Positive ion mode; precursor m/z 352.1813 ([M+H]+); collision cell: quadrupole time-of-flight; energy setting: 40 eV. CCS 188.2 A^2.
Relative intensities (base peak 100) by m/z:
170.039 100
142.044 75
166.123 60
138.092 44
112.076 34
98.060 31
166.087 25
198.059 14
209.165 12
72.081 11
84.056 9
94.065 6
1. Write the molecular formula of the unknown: C16H25N5O2S
2. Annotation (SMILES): n1cn(C)c(SC(C)C(=O)NC2CCC(C(=O)N3CCCC3)C2)n1
